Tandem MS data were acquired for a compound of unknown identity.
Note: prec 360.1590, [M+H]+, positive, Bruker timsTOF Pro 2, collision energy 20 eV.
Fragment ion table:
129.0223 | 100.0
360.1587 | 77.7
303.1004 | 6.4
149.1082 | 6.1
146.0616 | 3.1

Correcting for [M+H]+, the parent compound comes out at 360.1590 - 1.0073 = 359.1517 Da.
Of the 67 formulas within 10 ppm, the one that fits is C18H22ClN5O (+1.2 ppm, RDBE 10).
Key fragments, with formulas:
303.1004 C15H16ClN4O+, loss of C3H7N
149.1082 C9H13N2+, loss of C9H10ClN3O
146.0616 C9H8NO+, loss of C9H15ClN4
129.0223 C5H6ClN2+, loss of C13H17N3O
Fragment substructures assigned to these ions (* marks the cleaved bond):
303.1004 *C(=O)CC(CNCc1c(Cl)cnn1C)C(*)c1cccnc1
149.1082 *C(c1cccnc1)N(*)C1CC1
129.0223 *Cc1c(Cl)cnn1C
Correct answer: c1ccc(C2C(CNCc3c(Cl)cnn3C)CC(=O)N2C2CC2)cn1 with formula C18H22ClN5O
